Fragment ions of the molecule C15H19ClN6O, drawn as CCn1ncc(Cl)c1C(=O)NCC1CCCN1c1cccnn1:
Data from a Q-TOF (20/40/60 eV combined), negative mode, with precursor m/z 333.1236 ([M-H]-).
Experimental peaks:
72.9724 : 15
73.9800 : 6
100.9912 : 100
102.0116 : 23
129.0224 : 78
203.0940 : 10
333.1234 : 46
Collision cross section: 179.7
